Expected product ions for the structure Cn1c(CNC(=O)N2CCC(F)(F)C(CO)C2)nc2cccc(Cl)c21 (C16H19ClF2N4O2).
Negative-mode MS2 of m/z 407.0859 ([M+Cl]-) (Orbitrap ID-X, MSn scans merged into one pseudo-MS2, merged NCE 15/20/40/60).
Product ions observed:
#mass/charge, rel. int. [%], ion
407.0863, 100, 
371.1100, 41, C16H18ClF2N4O2-
165.0221, 14, 
220.0285, 6, C10H7ClN3O-
